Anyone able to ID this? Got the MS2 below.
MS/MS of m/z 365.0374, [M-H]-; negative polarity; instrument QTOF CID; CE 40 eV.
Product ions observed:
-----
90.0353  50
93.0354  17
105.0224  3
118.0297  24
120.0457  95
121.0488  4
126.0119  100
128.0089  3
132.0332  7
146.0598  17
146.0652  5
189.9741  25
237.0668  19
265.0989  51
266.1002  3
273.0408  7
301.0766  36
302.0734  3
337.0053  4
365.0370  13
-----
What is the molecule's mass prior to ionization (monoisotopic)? 366.0441
Molecular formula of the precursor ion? C16H14ClN2O4S-
Peak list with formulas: 189.9741 C6H5ClNO2S-, 126.0119 C6H5ClN-, 120.0457 C7H6NO-, 118.0297 C7H4NO-, 90.0353 C6H4N-
Q: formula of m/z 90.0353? C6H4N-
Which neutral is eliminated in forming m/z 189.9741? C10H9NO2
Suggest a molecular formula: C16H15ClN2O4S
Count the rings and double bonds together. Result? 10
Moieties: amide; sulfonamide; benzene ring; aryl chloride
Output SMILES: NS(=O)(=O)c1ccc(C(=O)NC2CCOc3ccccc32)c(Cl)c1
